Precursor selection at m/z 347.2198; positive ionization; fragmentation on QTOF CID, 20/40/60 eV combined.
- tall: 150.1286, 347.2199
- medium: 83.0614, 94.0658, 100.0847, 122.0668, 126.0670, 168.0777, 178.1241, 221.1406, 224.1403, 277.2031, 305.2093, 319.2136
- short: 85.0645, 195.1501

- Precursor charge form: [M+H]+
- So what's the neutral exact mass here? 346.2117
- Major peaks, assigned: 305.2093 C15H25N6O+, 224.1403 C11H18N3O2+, 168.0777 C7H10N3O2+, 126.0670 C5H8N3O+, 83.0614 C4H7N2+
- Ion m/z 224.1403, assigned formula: C11H18N3O2+
- Which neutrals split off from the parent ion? C2H2O (ketene) to 305.2093
- Write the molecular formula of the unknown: C17H26N6O2
- Functional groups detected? amide
- Structural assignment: n1nc2c(n1CC(C)C)CC(c1nc(CCN(C)C(C)=O)no1)CC2
